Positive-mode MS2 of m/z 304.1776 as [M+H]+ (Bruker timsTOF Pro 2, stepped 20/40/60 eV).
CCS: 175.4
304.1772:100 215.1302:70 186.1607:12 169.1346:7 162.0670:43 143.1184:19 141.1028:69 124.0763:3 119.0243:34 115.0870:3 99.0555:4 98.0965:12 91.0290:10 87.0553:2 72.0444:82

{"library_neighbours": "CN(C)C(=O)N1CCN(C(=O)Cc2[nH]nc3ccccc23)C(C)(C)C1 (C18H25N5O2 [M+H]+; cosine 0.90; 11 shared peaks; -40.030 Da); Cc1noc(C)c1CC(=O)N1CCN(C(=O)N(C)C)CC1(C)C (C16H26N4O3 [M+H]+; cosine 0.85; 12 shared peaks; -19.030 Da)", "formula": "C15H21N5O2", "precursor_ion": "C15H22N5O2+", "smiles": "CN(C)C(=O)N1CCN(C(=O)c2cc(C#N)c[nH]2)C(C)(C)C1"}
